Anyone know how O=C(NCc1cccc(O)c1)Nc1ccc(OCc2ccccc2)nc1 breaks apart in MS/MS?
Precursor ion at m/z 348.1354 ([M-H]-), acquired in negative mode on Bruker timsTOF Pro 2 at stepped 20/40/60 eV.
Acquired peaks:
big peaks [above 30% of base peak]: 108.033 [C5H4N2O-], 135.020 [C6H3N2O2-], 148.040 [C8H6NO2-], 257.082 [C13H11N3O3-]
mid-size peaks [5-30%]: 106.043 [C5H4N3-], 120.046 [C7H6NO-], 121.053 [C7H7NO-], 122.062 [C7H8NO-], 213.068, 348.137 [C20H18N3O3-]
